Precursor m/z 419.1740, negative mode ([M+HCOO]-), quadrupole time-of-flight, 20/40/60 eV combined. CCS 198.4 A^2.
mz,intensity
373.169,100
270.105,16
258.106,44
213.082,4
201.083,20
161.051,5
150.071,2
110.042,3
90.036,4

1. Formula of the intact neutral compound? C19H23FN4O3
2. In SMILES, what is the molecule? COC(C)C(=O)NCC1CC(=O)N(C)C1c1cnn(-c2ccc(F)cc2)c1
